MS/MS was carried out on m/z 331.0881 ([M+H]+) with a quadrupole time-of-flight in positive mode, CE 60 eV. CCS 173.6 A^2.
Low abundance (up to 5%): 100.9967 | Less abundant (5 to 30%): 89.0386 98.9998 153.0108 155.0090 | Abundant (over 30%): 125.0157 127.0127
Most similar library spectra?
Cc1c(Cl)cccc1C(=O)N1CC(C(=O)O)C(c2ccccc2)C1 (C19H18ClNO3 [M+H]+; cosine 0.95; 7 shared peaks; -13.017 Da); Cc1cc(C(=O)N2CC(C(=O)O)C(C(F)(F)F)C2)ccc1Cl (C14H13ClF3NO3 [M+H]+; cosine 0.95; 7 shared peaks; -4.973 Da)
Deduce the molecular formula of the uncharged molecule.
C14H19ClN2O3S
Fragment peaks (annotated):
153.0108 C8H6ClO+; 125.0157 C7H6Cl+; 89.0386 C7H5+
What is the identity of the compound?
3-chloro-N-[(1-methanesulfonylpyrrolidin-3-yl)methyl]-4-methylbenzamide
SMILES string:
Cc1ccc(C(=O)NCC2CCN(S(C)(=O)=O)C2)cc1Cl
